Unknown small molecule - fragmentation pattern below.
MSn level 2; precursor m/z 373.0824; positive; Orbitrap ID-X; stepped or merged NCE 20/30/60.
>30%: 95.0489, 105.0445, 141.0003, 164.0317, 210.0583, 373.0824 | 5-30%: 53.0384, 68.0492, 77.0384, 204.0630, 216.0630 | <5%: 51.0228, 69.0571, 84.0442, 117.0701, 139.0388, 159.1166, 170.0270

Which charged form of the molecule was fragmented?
[M+H]+
Top-ranked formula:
C16H15F3N2O3S
Structure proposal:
O=S(=O)(c1ccccc1)N1CCC(Oc2cc(C(F)(F)F)ccn2)C1
